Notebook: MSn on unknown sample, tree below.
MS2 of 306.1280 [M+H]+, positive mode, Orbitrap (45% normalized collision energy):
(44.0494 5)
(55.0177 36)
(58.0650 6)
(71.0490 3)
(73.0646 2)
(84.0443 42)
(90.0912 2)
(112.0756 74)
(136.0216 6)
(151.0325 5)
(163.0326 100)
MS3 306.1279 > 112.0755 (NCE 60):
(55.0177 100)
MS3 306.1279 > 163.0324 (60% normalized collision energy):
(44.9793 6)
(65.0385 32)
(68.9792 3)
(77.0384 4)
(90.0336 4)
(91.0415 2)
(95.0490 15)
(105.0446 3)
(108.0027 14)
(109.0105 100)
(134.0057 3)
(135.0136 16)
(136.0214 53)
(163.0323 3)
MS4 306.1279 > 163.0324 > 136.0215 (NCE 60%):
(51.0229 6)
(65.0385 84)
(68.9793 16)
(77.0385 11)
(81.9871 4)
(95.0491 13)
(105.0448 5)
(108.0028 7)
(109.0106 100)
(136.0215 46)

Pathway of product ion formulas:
C15H20N3O2S+ -(C9H10N2OS)-> C6H10NO+
C15H20N3O2S+ -(C7H13NO2)-> C8H7N2S+ -(CHN)-> C7H6NS+
FORMULA	C15H19N3O2S
SMILES	COCCCNC(=O)C1CN(c2nc3ccccc3s2)C1
